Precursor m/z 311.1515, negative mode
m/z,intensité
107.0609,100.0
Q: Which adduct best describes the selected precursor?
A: [M-H]-
Q: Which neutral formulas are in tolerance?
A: C17H20N4O2 (+0.5 ppm), C12H23F3N4S (-2.5 ppm), C11H22F2N4O4 (-6.8 ppm); 31 CHNOPSFCl formulas within 10 ppm
Q: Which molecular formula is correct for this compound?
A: C17H20N4O2
Q: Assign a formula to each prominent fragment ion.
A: 107.0609 C6H7N2-
Q: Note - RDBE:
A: 10
Q: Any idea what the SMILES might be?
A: Cc1cc(NC(=O)NC2CCCOC2c2ccncc2)ccn1
Q: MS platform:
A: Bruker timsTOF Pro 2
Q: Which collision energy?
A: 40 eV
Q: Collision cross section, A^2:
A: 187.8
